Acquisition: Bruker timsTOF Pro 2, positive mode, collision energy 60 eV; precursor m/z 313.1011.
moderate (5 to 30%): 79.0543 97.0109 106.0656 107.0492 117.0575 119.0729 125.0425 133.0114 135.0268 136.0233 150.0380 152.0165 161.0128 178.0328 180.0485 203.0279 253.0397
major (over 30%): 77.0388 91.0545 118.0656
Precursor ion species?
[M+H]+
Which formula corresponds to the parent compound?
C17H16N2O2S
Canonical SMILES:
COc1ccccc1Oc1ncnc2sc3c(c12)CCCC3
Identified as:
3-(2-methoxyphenoxy)-8-thia-4,6-diazatricyclo[7.4.0.0,2,7]trideca-1(9),2,4,6-tetraene
